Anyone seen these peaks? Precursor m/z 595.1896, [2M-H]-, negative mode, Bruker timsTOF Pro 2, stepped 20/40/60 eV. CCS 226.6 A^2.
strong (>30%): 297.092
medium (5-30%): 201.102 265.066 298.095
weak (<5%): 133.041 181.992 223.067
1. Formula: C13H18N2O4S
2. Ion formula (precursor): C26H35N4O8S2-
3. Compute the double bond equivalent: 6
4. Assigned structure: CONC(=O)c1cccc(S(=O)(=O)NC2CCCC2)c1
